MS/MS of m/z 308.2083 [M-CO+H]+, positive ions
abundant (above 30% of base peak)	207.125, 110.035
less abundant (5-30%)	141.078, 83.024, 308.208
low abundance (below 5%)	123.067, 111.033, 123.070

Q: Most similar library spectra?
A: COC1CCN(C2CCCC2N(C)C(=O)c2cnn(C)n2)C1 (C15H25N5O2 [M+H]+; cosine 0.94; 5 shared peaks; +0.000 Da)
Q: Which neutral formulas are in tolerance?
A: C16H25N5O3 (+0.6 ppm), C11H26ClN9O (+3.1 ppm), C15H30ClN3O3 (-4.9 ppm); 16 CHNOPSFCl formulas within 10 ppm
Q: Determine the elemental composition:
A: C16H25N5O3
Q: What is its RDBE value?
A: 7
Q: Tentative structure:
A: Cn1ccnc1CN1CCCC(NC(=O)N2CCCC(O)C2)C1=O
Q: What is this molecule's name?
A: 3-hydroxy-N-{1-[(1-methyl-1H-imidazol-2-yl)methyl]-2-oxopiperidin-3-yl}piperidine-1-carboxamide
Q: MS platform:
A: Bruker timsTOF Pro 2
Q: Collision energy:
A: stepped 20/40/60 eV
Q: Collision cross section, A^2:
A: 172.6
